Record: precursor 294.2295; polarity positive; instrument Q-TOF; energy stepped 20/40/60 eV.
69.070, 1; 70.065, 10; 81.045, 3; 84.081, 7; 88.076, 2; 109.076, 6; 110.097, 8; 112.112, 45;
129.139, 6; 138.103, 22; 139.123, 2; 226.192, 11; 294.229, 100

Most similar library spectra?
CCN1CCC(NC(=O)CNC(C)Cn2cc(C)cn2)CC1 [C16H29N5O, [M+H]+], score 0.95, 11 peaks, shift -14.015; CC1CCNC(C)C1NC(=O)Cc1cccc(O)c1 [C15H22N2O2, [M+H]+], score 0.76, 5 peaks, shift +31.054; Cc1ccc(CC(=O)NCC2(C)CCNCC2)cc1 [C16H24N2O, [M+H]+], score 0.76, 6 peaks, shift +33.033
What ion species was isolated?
[M+H]+
Composition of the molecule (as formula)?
C15H27N5O
Assigned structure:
CCN1CCC(NC(=O)CNC(C)Cn2cccn2)CC1
Identify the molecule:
N-(1-ethylpiperidin-4-yl)-2-{[1-(1H-pyrazol-1-yl)propan-2-yl]amino}acetamide
